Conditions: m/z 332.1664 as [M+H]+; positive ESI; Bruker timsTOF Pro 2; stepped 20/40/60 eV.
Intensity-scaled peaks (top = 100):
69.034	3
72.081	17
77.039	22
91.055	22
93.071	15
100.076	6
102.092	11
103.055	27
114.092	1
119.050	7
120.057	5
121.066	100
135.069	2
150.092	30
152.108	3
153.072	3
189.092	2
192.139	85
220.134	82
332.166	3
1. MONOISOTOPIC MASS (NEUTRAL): 331.1584
2. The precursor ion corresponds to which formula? C19H23FNO3+
3. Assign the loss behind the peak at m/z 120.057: C11H15FNO2
4. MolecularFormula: C19H22FNO3
5. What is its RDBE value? 9
6. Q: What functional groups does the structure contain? amide; phenol; benzene ring; aryl fluoride
7. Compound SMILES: CN(CCc1ccccc1O)C(=O)C(C)(C)Oc1ccc(F)cc1
